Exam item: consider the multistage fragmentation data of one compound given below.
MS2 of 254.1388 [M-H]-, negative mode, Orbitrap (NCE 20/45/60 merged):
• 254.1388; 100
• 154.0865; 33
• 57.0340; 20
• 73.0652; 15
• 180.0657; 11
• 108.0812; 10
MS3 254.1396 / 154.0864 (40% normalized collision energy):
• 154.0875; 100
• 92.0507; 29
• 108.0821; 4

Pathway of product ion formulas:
C13H20NO4-, minus C5H8O2 gives C8H12NO2-
- Anyone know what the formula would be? C13H21NO4
- Any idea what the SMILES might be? CC(C)(C)OC(=O)N1CC2C(C1C(=O)O)C2(C)C
